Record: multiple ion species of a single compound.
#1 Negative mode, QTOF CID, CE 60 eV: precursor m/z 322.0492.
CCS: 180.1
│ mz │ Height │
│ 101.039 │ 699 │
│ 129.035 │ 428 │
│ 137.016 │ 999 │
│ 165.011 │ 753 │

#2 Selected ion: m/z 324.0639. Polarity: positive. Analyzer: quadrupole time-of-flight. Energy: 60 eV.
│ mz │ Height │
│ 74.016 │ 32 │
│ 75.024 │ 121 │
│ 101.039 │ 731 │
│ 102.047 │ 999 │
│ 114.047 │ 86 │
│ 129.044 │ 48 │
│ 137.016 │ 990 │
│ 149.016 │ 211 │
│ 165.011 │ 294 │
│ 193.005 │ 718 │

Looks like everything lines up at 323.0565 from 322.0492 as [M-H]-, 323.0566 from 324.0639 as [M+H]+ neutral.
Q: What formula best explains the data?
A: C15H14ClNO5
Q: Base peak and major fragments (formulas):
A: from the [M+H]+ precursor, 193.005 C10H6ClO2+, 165.011 C9H6ClO+, 137.016 C8H6Cl+, 102.047 C8H6+, 101.039 C8H5+
Q: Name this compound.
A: 4-(5-chloro-3-methyl-1-benzofuran-2-carbonyl)morpholine-3-carboxylic acid
Q: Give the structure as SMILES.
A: Cc1c(C(=O)N2CCOCC2C(=O)O)oc2ccc(Cl)cc12
